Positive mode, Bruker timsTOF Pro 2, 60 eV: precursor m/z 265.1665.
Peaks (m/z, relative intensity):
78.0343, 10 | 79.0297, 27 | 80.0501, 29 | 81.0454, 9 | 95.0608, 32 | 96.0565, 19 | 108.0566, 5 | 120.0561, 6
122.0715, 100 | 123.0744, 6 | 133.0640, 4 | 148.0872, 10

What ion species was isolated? [M+H]+
State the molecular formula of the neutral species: C13H20N4O2
Deduced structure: CC(C)OCC(=O)N1CCN(c2ncccn2)CC1
Known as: 2-(propan-2-yloxy)-1-[4-(pyrimidin-2-yl)piperazin-1-yl]ethan-1-one
